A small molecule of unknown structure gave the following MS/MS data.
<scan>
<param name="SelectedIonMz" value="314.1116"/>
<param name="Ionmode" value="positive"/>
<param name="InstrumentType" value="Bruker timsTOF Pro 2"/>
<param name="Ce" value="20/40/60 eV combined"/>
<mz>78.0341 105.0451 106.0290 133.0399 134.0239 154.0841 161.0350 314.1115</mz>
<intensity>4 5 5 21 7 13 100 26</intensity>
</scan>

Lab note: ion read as [M+H]+, so M = 314.1116 - 1.0073 = 313.1043 Da.
Taking C14H14F3N3O2 from the 46 candidates at 10 ppm (+1.6 ppm error, RDBE 8).
Breaking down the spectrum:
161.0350 C8H5N2O2+, loss of C6H10F3N
154.0841 C6H11F3N+, loss of C8H4N2O2
133.0399 C7H5N2O+, loss of C7H10F3NO
105.0451 C6H5N2+, loss of C8H10F3NO2
78.0341 C5H4N+, loss of C9H11F3N2O2
Substructure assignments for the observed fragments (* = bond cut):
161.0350 *C(=O)c1c[nH]nc1-c1ccoc1
154.0841 *N1CC(C)(CC(F)(F)F)C1
133.0399 *c1c[nH]nc1-c1ccoc1
Hence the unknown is CC1(CC(F)(F)F)CN(C(=O)c2c[nH]nc2-c2ccoc2)C1, corresponding to C14H14F3N3O2.
